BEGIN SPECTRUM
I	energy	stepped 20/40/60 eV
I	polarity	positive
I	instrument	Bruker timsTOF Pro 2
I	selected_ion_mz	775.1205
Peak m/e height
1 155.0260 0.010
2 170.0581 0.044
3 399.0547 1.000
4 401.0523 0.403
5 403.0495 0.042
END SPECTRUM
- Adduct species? [2M+Na]+
- Mass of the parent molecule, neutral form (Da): 376.0648
- Formula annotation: C18H17ClN2O3S
- Which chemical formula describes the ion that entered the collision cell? C36H34Cl2N4NaO6S2+
- Index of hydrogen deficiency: 11
- Name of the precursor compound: 2-{[(2-chloro-6-methoxyphenyl)methyl]sulfanyl}-5-(2-ethoxyphenyl)-1,3,4-oxadiazole
- What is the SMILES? CCOc1ccccc1-c1nnc(SCc2c(Cl)cccc2OC)o1
